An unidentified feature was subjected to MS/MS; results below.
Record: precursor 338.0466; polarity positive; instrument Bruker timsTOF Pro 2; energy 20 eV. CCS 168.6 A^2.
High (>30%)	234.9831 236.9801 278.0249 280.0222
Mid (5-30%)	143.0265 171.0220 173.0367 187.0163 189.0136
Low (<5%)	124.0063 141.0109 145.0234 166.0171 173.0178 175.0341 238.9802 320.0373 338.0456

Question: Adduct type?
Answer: [M+H]+
Question: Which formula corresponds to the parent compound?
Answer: C12H16ClNO6S
Question: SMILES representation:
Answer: COc1cc(OC)c(S(=O)(=O)N(C)CCC(=O)O)cc1Cl
